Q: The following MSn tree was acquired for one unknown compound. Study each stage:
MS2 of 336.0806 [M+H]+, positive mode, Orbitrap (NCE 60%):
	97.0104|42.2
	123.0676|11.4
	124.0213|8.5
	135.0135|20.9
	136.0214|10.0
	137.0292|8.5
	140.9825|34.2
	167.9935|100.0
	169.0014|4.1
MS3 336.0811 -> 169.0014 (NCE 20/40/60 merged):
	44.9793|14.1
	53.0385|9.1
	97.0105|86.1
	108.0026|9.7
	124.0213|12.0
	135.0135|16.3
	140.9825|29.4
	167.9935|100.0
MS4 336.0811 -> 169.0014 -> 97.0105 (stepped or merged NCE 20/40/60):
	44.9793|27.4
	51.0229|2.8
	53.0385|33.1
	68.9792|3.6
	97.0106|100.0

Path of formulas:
C11H14N9S2+ -(C4H7N8)-> C7H7NS2+
FORMULA: C11H13N9S2
SMILES: n1(C)nnnc1SCc1cccc(CSc2nnnn2C)n1
